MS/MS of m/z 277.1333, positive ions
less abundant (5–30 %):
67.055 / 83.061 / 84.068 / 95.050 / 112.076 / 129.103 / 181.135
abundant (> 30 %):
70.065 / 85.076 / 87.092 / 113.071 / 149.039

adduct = [M+H]+
neutral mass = 276.1256
candidate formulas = C18H16N2O (-0.9 ppm), C10H20N4O3S (+1.5 ppm), C8H17FN8S (-7.5 ppm); 20 CHNOPSFCl formulas within 10 ppm
formula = C10H20N4O3S
fragments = 181.135 C10H17N2O+, 149.039 C4H9N2O2S+, 113.071 C5H9N2O+, 95.050 C6H7O+, 87.092 C4H11N2+, 85.076 C4H9N2+, 83.061 C4H7N2+, 70.065 C4H8N+
groups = amide, primary amine, sulfonamide, piperazine
smiles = O=C(CC1(N)CCC1)N1CCN(S(N)(=O)=O)CC1
instrument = Bruker timsTOF Pro 2
collision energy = 40 eV
ccs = 156.6
